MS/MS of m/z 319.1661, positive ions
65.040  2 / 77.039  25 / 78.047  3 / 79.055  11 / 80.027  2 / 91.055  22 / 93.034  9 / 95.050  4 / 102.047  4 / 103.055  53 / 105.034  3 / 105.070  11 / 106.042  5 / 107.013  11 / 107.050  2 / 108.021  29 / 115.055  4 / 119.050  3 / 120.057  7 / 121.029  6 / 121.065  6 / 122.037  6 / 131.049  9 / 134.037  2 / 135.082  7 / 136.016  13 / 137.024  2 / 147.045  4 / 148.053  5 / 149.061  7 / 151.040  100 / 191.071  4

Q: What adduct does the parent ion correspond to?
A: [M+H]+
Q: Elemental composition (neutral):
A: C17H22N2O4
Q: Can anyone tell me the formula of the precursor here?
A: C17H23N2O4+
Q: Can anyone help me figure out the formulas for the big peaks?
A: 151.040 C8H7O3+; 103.055 C8H7+; 77.039 C6H5+
Q: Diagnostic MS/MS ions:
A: 77.039 = phenyl
Q: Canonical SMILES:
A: O=C1CCC(NC(=O)c2ccc(OC3CC3)cc2OC)C(C)N1
Q: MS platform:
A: Bruker timsTOF Pro 2
Q: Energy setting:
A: 60 eV
Q: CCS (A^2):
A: 181.3
